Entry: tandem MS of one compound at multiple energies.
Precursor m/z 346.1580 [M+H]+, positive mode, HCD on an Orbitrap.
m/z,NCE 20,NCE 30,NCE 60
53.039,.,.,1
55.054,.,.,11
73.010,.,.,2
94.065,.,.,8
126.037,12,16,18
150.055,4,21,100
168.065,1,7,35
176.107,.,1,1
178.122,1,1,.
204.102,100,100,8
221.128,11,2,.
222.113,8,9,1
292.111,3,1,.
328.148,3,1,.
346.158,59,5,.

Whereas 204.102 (C12H14NO2+) is the most intense fragment under gentle conditions, 150.055 (C8H8NO2+) prevails under harsh ones.
{"formula": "C18H23N3O2S", "smiles": "Cc1nc(CCNC(=O)c2c(C)cc(C)n(CC3CC3)c2=O)cs1"}
